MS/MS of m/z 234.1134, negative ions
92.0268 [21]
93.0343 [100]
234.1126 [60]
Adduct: [M-H]-
Formula: C13H17NO3
Groups: carboxylic acid, tertiary amine, benzene ring, piperidine
Smiles: CN1CCC(Oc2ccc(C(=O)O)cc2)CC1
Instrument: Orbitrap ID-X, MSn scans merged into one pseudo-MS2
Collision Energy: NCE 20/30/40/60 merged
